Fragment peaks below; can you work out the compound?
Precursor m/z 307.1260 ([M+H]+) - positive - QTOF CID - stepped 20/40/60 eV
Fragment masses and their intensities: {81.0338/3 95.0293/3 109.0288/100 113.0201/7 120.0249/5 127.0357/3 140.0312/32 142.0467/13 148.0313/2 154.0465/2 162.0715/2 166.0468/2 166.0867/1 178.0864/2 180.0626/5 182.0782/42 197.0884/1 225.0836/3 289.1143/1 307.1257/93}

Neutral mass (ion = [M+H]+): 307.1260 - 1.0073 = 306.1187 Da.
39 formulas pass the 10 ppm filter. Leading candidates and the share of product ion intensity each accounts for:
C11H22N4O2S2 +1.0 ppm, 82%
C13H17F3N2O3 -1.3 ppm, 91%
C16H16F2N2O2 +2.4 ppm, 98%
C13H20F2N2O2S -8.6 ppm, 91%
best_formula=C16H16F2N2O2 ppm_error=+2.4 rdbe=9
Fragment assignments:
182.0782 C10H10F2N+, loss of C6H7NO2
180.0626 C10H8F2N+, loss of C6H9NO2
142.0467 C7H6F2N+, loss of C9H11NO2
140.0312 C7H4F2N+, loss of C9H13NO2
120.0249 C7H3FN+, loss of C9H14FNO2
113.0201 C6H3F2+, loss of C10H14N2O2
109.0288 C6H5O2+, loss of C10H12F2N2
Fragment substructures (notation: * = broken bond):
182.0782 *C1CCN(c2ccc(F)cc2F)C1
180.0626 *C1CCN(c2ccc(F)cc2F)C1
113.0201 *c1ccc(F)cc1F
109.0288 *C(=O)c1occc1C
Identified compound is N-[1-(2,4-difluorophenyl)pyrrolidin-3-yl]-3-methylfuran-2-carboxamide; C16H16F2N2O2; c1(F)ccc(N2CCC(NC(=O)c3occc3C)C2)c(F)c1
